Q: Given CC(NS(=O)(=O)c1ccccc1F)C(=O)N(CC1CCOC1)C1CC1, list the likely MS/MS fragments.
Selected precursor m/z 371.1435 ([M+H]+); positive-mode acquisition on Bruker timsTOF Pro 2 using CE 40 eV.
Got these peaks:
mass=70.0653;height=3 <C4H8N+>
mass=72.0811;height=8 <C4H10N+>
mass=95.0294;height=14 <C6H4F+>
mass=111.0244;height=4
mass=123.0356;height=3
mass=158.9914;height=100 <C6H4FO2S+>
mass=160.9872;height=5
mass=202.0337;height=35 <C8H9FNO2S+>
